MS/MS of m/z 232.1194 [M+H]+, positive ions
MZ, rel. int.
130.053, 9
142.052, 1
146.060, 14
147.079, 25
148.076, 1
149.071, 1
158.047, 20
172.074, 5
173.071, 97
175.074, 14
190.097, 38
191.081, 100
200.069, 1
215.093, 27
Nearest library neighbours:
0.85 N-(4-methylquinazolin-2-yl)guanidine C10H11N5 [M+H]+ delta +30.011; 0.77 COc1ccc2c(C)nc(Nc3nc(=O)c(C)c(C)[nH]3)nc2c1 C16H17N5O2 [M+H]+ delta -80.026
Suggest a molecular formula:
C11H13N5O
Identify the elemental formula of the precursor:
C11H14N5O+
Assigned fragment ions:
215.093 C11H11N4O+, 173.071 C10H9N2O+, 172.074 C9H8N4+, 158.047 C9H6N2O+, 130.053 C8H6N2+
Which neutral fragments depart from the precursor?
H3N (ammonia) to 215.093
Compound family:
Diazanaphthalenes / Benzodiazines
Proposed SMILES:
COc1ccc2c(C)nc(N=C(N)N)nc2c1
Molecule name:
MPO-IN-28
Instrument:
Orbitrap ID-X
Which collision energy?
NCE 60
